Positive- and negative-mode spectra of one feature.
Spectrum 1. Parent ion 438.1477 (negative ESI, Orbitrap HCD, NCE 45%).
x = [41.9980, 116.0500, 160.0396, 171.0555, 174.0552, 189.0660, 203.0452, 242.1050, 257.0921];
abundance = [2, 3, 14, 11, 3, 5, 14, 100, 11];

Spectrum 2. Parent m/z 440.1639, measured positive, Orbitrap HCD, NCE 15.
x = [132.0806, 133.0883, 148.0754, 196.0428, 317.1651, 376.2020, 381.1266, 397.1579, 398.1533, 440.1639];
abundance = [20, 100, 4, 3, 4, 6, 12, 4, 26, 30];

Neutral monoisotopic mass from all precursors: 439.1550 from 438.1477 as [M-H]-; 439.1566 from 440.1639 as [M+H]+.
Deduce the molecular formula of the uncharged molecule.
C23H25N3O4S
Assign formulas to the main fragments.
from the [M+H]+ precursor, 398.1533 C21H24N3O3S+, 381.1266 C21H21N2O3S+, 133.0883 C9H11N+, 132.0806 C9H10N+
Proposed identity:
N-{3-ETHYL-4-[4-METHYL-3-(1,2,3,4-TETRAHYDROQUINOLINE-1-SULFONYL)PHENYL]-1,2-OXAZOL-5-YL}ACETAMIDE
Top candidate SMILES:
c1cccc2c1N(S(=O)(=O)c1cc(-c3c(CC)noc3NC(C)=O)ccc1C)CCC2
